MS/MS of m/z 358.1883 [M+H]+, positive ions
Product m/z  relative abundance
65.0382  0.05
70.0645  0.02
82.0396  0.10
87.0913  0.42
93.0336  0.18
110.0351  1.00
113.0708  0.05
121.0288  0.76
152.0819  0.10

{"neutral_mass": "357.1801", "formula": "C18H23N5O3", "fragments": "121.0288 C7H5O2+, 110.0351 C4H4N3O+, 87.0913 C4H11N2+", "smiles": "CC(C)n1ccc(NC(=O)N2CCN(C(=O)c3ccccc3O)CC2)n1", "instrument": "Bruker timsTOF Pro 2", "collision_energy": "60 eV", "ccs": "177.9"}
